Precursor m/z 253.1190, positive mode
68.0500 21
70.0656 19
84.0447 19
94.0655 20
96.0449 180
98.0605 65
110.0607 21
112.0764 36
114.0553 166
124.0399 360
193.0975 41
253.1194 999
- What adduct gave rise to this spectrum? [M+H]+
- Candidate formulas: C12H16N2O4 (+2.8 ppm), C10H18F2N2OS (+3.7 ppm), C10H21O5P (-3.7 ppm), C11H21ClO4 (-4.4 ppm); 15 CHNOPSFCl formulas within 10 ppm
- Empirical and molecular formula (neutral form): C12H16N2O4
- Label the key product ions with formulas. 193.0975 C10H13N2O2+, 124.0399 C6H6NO2+, 114.0553 C5H8NO2+, 98.0605 C5H8NO+, 96.0449 C5H6NO+
- Total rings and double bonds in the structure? 6
- What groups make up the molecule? carboxylic acid; amide
- Which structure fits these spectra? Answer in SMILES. Cc1nc(C)c(C(=O)N(CCC(=O)O)C2CC2)o1
- Which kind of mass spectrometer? Bruker timsTOF Pro 2
- CE: stepped 20/40/60 eV
- CCS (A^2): 155.8
